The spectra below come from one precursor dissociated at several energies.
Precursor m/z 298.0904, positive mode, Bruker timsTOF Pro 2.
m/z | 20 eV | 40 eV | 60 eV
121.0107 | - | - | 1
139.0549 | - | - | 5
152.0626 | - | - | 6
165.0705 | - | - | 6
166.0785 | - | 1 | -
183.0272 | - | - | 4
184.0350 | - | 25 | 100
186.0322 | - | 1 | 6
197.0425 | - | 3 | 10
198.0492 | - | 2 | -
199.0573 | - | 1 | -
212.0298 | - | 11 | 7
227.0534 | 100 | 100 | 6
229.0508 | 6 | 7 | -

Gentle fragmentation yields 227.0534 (C14H11OS+) as the main ion, while stronger fragmentation makes 184.0350 (C12H8S+) the main ion.
1. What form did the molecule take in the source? [M+H-NH3]+
2. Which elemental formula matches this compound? C17H18N2O2S
3. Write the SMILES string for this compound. Cc1ccc(C(=O)NC(C)C(N)=O)c(Sc2ccccc2)c1
4. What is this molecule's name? (2S)-2-{[4-methyl-2-(phenylsulfanyl)phenyl]formamido}propanamide
